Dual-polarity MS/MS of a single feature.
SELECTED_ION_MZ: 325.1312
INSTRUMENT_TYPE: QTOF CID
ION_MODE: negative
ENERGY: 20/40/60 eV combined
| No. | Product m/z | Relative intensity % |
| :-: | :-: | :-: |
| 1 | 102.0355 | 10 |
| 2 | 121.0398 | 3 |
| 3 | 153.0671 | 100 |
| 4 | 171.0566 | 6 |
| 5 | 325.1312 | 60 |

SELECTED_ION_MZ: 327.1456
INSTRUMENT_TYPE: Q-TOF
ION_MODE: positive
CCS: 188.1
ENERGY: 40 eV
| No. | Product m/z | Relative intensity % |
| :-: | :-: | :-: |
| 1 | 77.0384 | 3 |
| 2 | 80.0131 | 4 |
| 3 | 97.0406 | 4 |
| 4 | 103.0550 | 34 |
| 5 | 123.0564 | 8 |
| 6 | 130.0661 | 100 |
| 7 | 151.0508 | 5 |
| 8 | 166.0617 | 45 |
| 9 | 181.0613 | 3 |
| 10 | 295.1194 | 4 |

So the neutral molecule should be 326.1385 from 325.1312 as [M-H]-; 326.1383 from 327.1456 as [M+H]+.
Neutral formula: C17H18N4O3. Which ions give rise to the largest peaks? from the [M-H]- precursor, 171.0566 C10H7N2O-; 153.0671 C7H9N2O2-; 121.0398 C6H5N2O-; 102.0355 C7H4N-. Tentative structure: COCCn1nc(C(=O)NC(C)c2ccc(C#N)cc2)ccc1=O. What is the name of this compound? N-[1-(4-cyanophenyl)ethyl]-1-(2-methoxyethyl)-6-oxo-1,6-dihydropyridazine-3-carboxamide.
